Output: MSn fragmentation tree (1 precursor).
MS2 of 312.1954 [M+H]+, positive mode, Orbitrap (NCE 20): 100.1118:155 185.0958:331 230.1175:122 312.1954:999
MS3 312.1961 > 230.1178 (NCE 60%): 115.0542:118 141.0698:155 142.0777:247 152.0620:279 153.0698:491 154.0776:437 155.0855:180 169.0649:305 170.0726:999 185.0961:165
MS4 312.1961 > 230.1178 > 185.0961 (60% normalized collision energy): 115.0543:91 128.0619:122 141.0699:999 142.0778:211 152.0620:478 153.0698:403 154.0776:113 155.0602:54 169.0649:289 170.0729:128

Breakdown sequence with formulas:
C20H26NO2+ -(C6H10)-> C14H16NO2+ -(CH3NO)-> C13H13O+
- Which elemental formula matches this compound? C20H25NO2
- Write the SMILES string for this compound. COc1ccc2cc(C(C)C(=O)NC3CCCCC3)ccc2c1
